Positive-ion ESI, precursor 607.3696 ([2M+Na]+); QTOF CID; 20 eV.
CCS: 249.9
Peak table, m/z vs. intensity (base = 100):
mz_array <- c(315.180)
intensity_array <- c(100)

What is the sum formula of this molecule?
C15H24N4O2
